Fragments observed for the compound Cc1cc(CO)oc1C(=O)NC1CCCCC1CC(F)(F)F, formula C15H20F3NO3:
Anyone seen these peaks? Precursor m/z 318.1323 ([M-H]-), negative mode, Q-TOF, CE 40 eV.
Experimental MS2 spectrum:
93.034 (27%) 107.014 (36%) 108.023 (8%) 111.045 (27%) 120.081 (10%) 121.028 (13%) 136.076 (21%) 137.023 (20%) 138.070 (7%) 140.088 (100%) 147.032 (12%) 177.042 (10%) 200.107 (18%) 204.104 (14%) 228.066 (12%) 228.103 (50%) 240.103 (8%) 256.097 (13%) 258.114 (30%)
CCS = 174.3
